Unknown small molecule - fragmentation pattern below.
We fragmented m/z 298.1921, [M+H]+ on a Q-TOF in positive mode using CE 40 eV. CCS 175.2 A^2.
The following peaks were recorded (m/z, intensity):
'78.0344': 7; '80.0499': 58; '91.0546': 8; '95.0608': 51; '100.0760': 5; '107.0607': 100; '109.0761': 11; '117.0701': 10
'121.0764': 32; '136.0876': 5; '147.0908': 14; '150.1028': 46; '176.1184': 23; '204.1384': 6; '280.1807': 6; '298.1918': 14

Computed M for [M+H]+: 298.1921 - 1.0073 = 297.1848
10 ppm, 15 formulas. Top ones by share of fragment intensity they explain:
C15H24FN3O2 -1.5 ppm, 95%
C18H23N3O +2.4 ppm, 96%
C15H27N3OS -9.0 ppm, 95%
Tied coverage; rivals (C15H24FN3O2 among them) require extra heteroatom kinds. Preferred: C18H23N3O, +2.4 ppm, RDBE 9.
With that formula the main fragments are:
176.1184 C10H14N3+, loss of C8H10O
150.1028 C8H12N3+, loss of C10H12O
147.0908 C9H11N2+, loss of C9H13NO
121.0764 C7H9N2+, loss of C11H15NO
117.0701 C9H9+, loss of C9H15N3O
109.0761 C6H9N2+, loss of C12H15NO
107.0607 C6H7N2+, loss of C12H17NO
95.0608 C5H7N2+, loss of C13H17NO
80.0499 C5H6N+, loss of C13H18N2O
Record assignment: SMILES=Nc1cc(CN2CCC(c3ccccc3)C(CO)C2)ccn1; formula=C18H23N3O
